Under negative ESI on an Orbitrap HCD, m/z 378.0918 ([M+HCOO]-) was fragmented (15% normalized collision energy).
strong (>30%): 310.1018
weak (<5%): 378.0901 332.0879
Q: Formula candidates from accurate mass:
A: C19H15N3OS (0.0 ppm), C14H18F2NO4P (-1.7 ppm), C14H15F4N3S (+4.0 ppm); 36 CHNOPSFCl formulas within 5 ppm
Q: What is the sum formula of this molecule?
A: C19H15N3OS
Q: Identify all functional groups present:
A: amide, nitrile, thioether, benzene ring, pyridine
Q: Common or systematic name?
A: 2-[(3-cyano-2-quinolinyl)sulfanyl]-N-(4-methylphenyl)acetamide
Q: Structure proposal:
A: Cc1ccc(NC(=O)CSc2nc3ccccc3cc2C#N)cc1
